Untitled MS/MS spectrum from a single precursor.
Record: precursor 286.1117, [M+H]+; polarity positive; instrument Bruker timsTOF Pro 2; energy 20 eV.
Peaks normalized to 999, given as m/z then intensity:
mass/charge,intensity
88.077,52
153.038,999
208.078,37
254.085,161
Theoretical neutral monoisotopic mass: 285.1035
Give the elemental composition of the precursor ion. C13H20NO4S+
Fragmentation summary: 254.085 C12H16NO3S+, 208.078 C11H14NOS+, 153.038 C8H9OS+, 88.077 C4H10NO+
m/z 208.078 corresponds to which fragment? C11H14NOS+
Loss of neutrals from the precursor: CH4O (methanol) to 254.085
Write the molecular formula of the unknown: C13H19NO4S
Equivalents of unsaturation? 5
Anyone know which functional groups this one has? carboxylic acid, amide, methoxy, thiophene
What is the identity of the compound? 4-methoxy-2-{[5-(propan-2-yl)thiophen-2-yl]formamido}butanoic acid
Best-matching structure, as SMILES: COCCC(NC(=O)c1ccc(C(C)C)s1)C(=O)O
